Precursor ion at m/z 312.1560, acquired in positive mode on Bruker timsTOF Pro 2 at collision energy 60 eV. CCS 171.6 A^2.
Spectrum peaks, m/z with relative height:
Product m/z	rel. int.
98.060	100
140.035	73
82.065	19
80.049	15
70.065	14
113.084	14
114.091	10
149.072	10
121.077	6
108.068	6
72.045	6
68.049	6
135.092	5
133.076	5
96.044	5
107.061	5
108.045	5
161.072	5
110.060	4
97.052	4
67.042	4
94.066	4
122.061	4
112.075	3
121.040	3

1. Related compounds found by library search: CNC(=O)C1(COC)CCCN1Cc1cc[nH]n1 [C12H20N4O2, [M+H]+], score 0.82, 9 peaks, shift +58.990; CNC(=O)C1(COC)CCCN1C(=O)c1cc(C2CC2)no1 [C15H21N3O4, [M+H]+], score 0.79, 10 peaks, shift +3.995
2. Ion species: [M+H]+
3. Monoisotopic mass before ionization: 311.1481
4. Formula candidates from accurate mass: C14H21N3O5 (+1.9 ppm), C12H23F2N3O2S (+2.6 ppm), C12H18FN7O2 (-6.0 ppm), C15H22FN3OS (+6.3 ppm); 28 CHNOPSFCl formulas within 10 ppm
5. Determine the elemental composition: C14H21N3O5
6. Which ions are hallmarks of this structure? 70.065 = pyrrolinium (proline/pyrrolidine immonium)
7. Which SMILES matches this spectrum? N1(C(=O)c2cc(COC)on2)CCCC1(COC)C(=O)NC
